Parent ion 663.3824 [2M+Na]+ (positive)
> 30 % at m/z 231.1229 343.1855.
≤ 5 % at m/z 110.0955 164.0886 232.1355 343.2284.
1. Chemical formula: C15H24N6O2
2. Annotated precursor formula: C30H48N12NaO4+
3. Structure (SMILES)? CC(C)c1nc(CNC2CCCCC2n2cc(CO)nn2)no1
4. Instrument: Bruker timsTOF Pro 2
5. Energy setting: 20/40/60 eV combined
